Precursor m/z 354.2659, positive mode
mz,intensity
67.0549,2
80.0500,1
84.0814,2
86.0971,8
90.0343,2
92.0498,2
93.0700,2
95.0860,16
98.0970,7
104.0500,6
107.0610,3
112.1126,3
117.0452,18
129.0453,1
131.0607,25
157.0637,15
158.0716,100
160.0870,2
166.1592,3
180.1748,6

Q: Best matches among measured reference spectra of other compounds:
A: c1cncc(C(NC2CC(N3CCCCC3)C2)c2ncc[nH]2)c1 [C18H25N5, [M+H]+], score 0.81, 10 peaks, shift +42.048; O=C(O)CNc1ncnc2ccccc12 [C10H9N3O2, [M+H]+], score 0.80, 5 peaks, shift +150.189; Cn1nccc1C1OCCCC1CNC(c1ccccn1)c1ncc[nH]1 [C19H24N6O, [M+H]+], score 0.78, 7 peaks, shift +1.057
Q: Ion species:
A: [M+H]+
Q: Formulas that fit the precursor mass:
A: C21H31N5 (+1.9 ppm), C17H36FNO5 (+2.5 ppm), C16H37FN3O2P (-6.0 ppm); 14 CHNOPSFCl formulas within 10 ppm
Q: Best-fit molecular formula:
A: C21H31N5
Q: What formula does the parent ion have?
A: C21H32N5+
Q: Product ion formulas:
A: 158.0716 C9H8N3+; 157.0637 C9H7N3+; 117.0452 C7H5N2+; 95.0860 C7H11+; 86.0971 C5H12N+
Q: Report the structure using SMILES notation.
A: c1cncc(C(NCC2(N3CCCCC3)CCCCC2)c2ncc[nH]2)c1
Q: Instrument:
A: Bruker timsTOF Pro 2
Q: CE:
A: 60 eV
Q: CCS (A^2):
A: 186.8
